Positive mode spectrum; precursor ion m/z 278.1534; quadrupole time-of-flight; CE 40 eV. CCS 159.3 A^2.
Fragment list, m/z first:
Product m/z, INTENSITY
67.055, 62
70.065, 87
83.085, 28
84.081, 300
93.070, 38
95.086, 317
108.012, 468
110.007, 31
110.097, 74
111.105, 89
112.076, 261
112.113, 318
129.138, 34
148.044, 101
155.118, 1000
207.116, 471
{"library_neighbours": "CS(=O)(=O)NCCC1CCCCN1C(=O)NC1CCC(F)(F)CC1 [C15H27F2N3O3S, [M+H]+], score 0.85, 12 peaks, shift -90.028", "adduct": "[M+H]+", "neutral_mass": "277.1460", "candidate_formulas": "C11H23N3O3S (+0.4 ppm), C9H17F2N7O (-0.5 ppm), C12H24NO4P (+6.6 ppm), C11H20FN3O4 (+8.4 ppm); 13 CHNOPSFCl formulas within 10 ppm", "formula": "C11H23N3O3S", "fragments": "207.116 C8H19N2O2S+, 155.118 C8H15N2O+, 148.044 C5H10NO2S+, 112.113 C7H14N+, 112.076 C6H10NO+, 108.012 C2H6NO2S+, 95.086 C7H11+, 84.081 C5H10N+", "smiles": "CCNC(=O)N1CCCCC1CCNS(C)(=O)=O"}
